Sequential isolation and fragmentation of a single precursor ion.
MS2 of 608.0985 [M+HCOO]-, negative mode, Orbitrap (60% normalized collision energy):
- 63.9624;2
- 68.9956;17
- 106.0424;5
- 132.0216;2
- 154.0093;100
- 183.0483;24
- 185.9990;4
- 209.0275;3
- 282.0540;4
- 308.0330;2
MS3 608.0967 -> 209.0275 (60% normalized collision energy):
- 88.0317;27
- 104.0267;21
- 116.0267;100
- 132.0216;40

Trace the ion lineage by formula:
C26H21F7NO6S- -(C16H12F7NO3)-> C10H9O3S-
Formula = C25H20F7NO4S
Class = Benzene and substituted derivatives / Biphenyls and derivatives
Smiles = CCS(=O)(=O)c1ccc(CC(=O)Nc2ccc(-c3ccc(C(O)(C(F)(F)F)C(F)(F)F)cc3F)cc2)cc1
